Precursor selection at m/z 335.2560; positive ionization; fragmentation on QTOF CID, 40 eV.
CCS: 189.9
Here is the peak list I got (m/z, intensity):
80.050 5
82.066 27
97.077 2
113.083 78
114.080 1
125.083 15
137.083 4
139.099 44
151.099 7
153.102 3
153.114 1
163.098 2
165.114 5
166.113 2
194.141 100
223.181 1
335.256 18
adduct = [M+H]+
formula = C17H30N6O
smiles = C1CN(c2nnc(C)n2C)CCN1CC(=O)NCC1CCCCC1
name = N-(cyclohexylmethyl)-2-[4-(4,5-dimethyl-4H-1,2,4-triazol-3-yl)piperazin-1-yl]acetamide
